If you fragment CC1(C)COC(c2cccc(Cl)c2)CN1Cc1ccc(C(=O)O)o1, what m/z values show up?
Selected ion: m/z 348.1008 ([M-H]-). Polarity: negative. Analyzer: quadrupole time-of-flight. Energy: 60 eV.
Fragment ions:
| m/z | rel. int. | ion |
|---|---|---|
| 80.052 | 5 | C5H6N- |
| 95.037 | 7 | C5H5NO- |
| 96.046 | 28 | C5H6NO- |
| 108.046 | 8 | C6H6NO- |
| 111.001 | 20 | C6H4Cl- |
| 116.048 | 10 |  |
| 120.044 | 6 | C7H6NO- |
| 122.061 | 5 | C7H8NO- |
| 134.061 | 4 | C8H8NO- |
| 137.017 | 7 | C8H6Cl- |
| 150.093 | 29 | C9H12NO- |
| 153.010 | 100 | C8H6ClO- |
| 192.020 | 5 |  |
| 194.061 | 10 | C13H8NO- |
| 204.024 | 13 |  |
| 215.025 | 7 |  |
| 218.037 | 4 | C12H9ClNO- |
| 228.024 | 7 | C13H7ClNO- |
| 230.040 | 10 | C13H9ClNO- |
